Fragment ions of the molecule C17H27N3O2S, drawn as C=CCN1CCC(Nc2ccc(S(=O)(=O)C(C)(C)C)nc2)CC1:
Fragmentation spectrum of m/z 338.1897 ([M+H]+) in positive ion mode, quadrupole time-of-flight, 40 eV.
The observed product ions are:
82.0653 4 | 94.0659 3 | 95.0730 4 | 96.0812 12 | 122.0967 8 | 123.1041 5 | 124.1125 100 | 264.1169 6
